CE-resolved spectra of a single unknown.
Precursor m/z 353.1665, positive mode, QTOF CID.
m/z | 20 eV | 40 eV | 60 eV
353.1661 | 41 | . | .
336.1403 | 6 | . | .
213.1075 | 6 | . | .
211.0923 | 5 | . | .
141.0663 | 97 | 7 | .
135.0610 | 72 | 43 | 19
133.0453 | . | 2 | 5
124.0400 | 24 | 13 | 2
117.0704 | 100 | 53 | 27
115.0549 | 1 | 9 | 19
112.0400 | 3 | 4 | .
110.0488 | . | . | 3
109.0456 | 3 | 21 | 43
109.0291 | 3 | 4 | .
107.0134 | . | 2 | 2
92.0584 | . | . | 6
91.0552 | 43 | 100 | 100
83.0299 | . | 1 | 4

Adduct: [M+H]+
Fragments: 141.0663 C6H9N2O2+, 135.0610 C9H8F+, 124.0400 C6H6NO2+, 117.0704 C9H9+, 109.0456 C7H6F+
Formula: C21H21FN2O2
Smiles: NCc1cc(C(=O)NC(CCc2cccc(F)c2)c2ccccc2)co1
